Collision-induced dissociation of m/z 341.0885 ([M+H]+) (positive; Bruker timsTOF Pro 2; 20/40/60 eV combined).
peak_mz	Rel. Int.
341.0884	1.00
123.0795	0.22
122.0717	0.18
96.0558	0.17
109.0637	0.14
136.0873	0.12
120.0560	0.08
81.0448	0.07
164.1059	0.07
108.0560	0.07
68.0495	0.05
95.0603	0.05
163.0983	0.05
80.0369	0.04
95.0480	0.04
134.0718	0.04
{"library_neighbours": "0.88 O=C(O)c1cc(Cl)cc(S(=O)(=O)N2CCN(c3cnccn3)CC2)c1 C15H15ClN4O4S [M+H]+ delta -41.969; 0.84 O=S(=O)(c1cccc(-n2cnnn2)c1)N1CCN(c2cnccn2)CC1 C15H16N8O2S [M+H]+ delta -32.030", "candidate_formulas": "C9H18F2O11 (-1.5 ppm), C14H14F2N4O2S (+2.0 ppm), C13H16ClF3N2O3 (+3.1 ppm), C14H17FN4OS2 (-4.6 ppm); 102 CHNOPSFCl formulas within 10 ppm", "formula": "C14H14F2N4O2S", "smiles": "O=S(=O)(c1cc(F)cc(F)c1)N1CCN(c2cnccn2)CC1"}
